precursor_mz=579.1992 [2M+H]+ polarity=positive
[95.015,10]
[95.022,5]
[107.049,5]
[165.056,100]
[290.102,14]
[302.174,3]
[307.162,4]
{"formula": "C15H15NO5", "precursor_ion": "C30H31N2O10+", "fragments": "290.102 C15H16NO5+; 165.056 C9H9O3+; 107.049 C7H7O+", "groups": "carboxylic acid; amide; benzene ring; furan", "smiles": "C(c1ccc(OCC(=O)O)cc1)N(C)C(=O)c1ccoc1", "name": "2-(4-{[1-(furan-3-yl)-N-methylformamido]methyl}phenoxy)acetic acid", "instrument": "Bruker timsTOF Pro 2", "collision_energy": "40 eV", "ccs": "221.5"}
